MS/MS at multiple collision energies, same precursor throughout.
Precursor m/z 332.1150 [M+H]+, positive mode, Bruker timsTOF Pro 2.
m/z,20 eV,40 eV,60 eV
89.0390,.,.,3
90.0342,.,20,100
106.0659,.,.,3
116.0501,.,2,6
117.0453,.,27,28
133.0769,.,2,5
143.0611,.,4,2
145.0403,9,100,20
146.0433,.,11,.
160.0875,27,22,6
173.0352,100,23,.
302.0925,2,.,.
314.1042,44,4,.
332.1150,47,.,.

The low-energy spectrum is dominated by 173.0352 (C9H5N2O2+), the high-energy spectrum by 90.0342 (C6H4N+).
Formula: C18H13N5O2
Smiles: n1[nH]c(=O)c2ccccc2c1C(=O)Nc1cccc(-c2ccn[nH]2)c1
Name: 4-oxo-N-[3-(1H-pyrazol-5-yl)phenyl]-3,4-dihydrophthalazine-1-carboxamide
